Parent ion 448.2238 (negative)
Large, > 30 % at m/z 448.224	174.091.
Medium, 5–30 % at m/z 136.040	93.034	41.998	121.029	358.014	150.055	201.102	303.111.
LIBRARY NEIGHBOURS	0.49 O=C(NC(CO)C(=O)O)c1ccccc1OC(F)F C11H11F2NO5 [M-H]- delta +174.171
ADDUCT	[M-H]-
NEUTRAL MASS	449.2315
FORMULA	C26H31N3O4
FRAGMENTS	174.091 C11H12NO-, 136.040 C7H6NO2-, 93.034 C6H5O-
DIAGNOSTIC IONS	41.998 = cyanate
RDBE	13
NAME	N-[2-(2-METHOXYBENZOYL)-3-(PIPERIDINE-1-CARBONYL)-1,2,3,4-TETRAHYDROISOQUINOLIN-7-YL]PROPANAMIDE
SMILES	CCC(=O)Nc1ccc2c(c1)CN(C(=O)c1ccccc1OC)C(C(=O)N1CCCCC1)C2
INSTRUMENT	Orbitrap ID-X
COLLISION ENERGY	NCE 20/45/60 merged
